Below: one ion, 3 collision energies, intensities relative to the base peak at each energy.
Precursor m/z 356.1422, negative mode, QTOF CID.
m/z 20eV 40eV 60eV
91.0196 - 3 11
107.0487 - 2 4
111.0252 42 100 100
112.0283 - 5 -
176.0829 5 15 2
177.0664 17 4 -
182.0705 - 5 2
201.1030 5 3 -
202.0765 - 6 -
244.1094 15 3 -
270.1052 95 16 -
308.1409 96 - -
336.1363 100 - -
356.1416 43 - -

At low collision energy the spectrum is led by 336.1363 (C19H18N3O3-); at high energy, 111.0252 (C6H4FO-) takes over.
1. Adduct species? [M-H]-
2. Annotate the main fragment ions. 336.1363 C19H18N3O3-; 308.1409 C18H18N3O2-; 270.1052 C15H13FN3O-; 244.1094 C13H14N3O2-; 177.0664 C9H9N2O2-; 176.0829 C9H10N3O-; 111.0252 C6H4FO-
3. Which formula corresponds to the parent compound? C19H20FN3O3
4. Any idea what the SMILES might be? CCC(Oc1ccccc1F)C(=O)Nc1ccc(NC(=O)C2CC2)nc1
